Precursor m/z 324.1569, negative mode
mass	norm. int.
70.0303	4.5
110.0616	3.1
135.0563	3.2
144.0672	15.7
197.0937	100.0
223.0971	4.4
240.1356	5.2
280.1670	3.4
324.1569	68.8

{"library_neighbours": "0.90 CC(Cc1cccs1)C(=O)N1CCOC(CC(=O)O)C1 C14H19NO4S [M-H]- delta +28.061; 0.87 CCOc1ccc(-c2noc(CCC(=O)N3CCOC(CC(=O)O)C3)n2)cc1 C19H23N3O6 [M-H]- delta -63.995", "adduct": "[M-H]-", "candidate_formulas": "C15H23N3O5 (+1.2 ppm), C13H25F2N3O2S (+1.9 ppm), C12H24FN3O6 (-2.3 ppm), C18H22F3NO (-3.6 ppm), C19H23N3S (+8.9 ppm); 30 CHNOPSFCl formulas within 10 ppm", "formula": "C15H23N3O5", "fragments": "280.1670 C14H22N3O3-; 240.1356 C11H18N3O3-; 144.0672 C6H10NO3-; 135.0563 C7H7N2O-; 110.0616 C6H8NO-; 70.0303 C3H4NO-", "smiles": "CC(C)(C)c1noc(CCC(=O)N2CCOC(CC(=O)O)C2)n1", "name": "2-{4-[3-(3-tert-butyl-1,2,4-oxadiazol-5-yl)propanoyl]morpholin-2-yl}acetic acid", "instrument": "Bruker timsTOF Pro 2", "collision_energy": "20/40/60 eV combined", "ccs": "186.0"}
